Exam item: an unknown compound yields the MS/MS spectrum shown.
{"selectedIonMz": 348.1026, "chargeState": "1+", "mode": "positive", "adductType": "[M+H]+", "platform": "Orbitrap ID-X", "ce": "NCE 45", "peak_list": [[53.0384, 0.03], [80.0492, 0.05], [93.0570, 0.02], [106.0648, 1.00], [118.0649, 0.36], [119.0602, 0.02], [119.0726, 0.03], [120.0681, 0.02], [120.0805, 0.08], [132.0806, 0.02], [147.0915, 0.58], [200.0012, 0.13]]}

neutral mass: 347.0940
precursor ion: C16H18N3O4S+
fragments: 147.0915 C9H11N2+, 118.0649 C8H8N+, 106.0648 C7H8N+
formula: C16H17N3O4S
rdbe: 10
groups: nitro, sulfonamide, benzene ring, pyridine, pyrrolidine
smiles: Cc1cccc([N+](=O)[O-])c1S(=O)(=O)N1CCC(c2ccccn2)C1
